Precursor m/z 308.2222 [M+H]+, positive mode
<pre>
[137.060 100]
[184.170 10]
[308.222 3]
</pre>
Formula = C18H29NO3
Fragments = 184.170 C11H22NO+, 137.060 C8H9O2+
Np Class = Alkaloids; Pseudoalkaloids
Groups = amide, phenol, methoxy, benzene ring
Smiles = COc1cc(CNC(=O)CCCCCCC(C)C)ccc1O
Name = Dihydrocapsaicin
Instrument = Orbitrap ID-X
Collision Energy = 15% (normalized)
